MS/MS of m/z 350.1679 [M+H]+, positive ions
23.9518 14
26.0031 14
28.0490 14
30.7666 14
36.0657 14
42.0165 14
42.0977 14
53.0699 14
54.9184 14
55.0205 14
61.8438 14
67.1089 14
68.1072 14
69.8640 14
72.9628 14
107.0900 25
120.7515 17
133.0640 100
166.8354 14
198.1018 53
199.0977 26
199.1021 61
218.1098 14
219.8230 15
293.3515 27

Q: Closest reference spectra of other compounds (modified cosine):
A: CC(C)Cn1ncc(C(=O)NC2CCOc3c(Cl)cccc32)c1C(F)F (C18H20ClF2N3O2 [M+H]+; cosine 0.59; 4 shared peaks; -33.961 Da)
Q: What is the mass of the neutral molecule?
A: 349.1602
Q: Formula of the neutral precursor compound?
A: C18H21F2N3O2
Q: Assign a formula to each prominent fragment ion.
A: 218.1098 C9H14F2N3O+; 198.1018 C12H12N3+; 133.0640 C9H9O+
Q: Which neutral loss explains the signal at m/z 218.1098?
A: C9H8O
Q: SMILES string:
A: Cc1ccc2c(c1)C(NC(=O)c1nn(CC(C)C)cc1C(F)F)CO2
Q: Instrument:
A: Bruker timsTOF Pro 2
Q: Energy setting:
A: 20 eV
Q: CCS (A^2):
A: 265.2
